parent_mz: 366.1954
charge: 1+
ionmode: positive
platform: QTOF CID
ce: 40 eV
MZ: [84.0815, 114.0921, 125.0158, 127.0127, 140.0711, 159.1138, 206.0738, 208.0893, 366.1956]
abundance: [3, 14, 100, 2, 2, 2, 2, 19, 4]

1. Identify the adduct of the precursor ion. [M+H]+
2. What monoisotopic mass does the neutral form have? 365.1870
3. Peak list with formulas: 208.0893 C12H15ClN+; 125.0158 C7H6Cl+; 114.0921 C6H12NO+
4. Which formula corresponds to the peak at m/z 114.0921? C6H12NO+
5. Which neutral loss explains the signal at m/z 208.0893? C7H14N2O2
6. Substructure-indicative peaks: 125.0158 = chlorobenzyl; 84.0815 = tetrahydropyridinium (piperidine type)
7. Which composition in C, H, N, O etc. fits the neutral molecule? C19H28ClN3O2
8. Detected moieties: amide; tertiary amine; benzene ring; piperidine; morpholine; aryl chloride
9. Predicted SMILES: CCN1CCOC(C(=O)NC2CCN(Cc3ccc(Cl)cc3)CC2)C1
10. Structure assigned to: N-{1-[(4-chlorophenyl)methyl]piperidin-4-yl}-4-ethylmorpholine-2-carboxamide
